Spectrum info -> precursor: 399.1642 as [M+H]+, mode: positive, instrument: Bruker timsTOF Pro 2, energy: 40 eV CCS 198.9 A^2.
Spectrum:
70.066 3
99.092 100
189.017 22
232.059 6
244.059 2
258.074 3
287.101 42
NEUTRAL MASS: 398.1566
PRECURSOR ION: C18H22F3N4O3+
FRAGMENTS: 287.101 C13H14F3N2O2+, 232.059 C10H9F3NO2+, 189.017 C8H4F3O2+, 99.092 C5H11N2+
FORMULA: C18H21F3N4O3
RDBE: 9
GROUPS: amide; phenol; tertiary amine; benzene ring; piperazine; trifluoromethyl
SMILES: CC(C)c1noc(CN2CCN(C(=O)c3ccc(C(F)(F)F)cc3O)CC2)n1
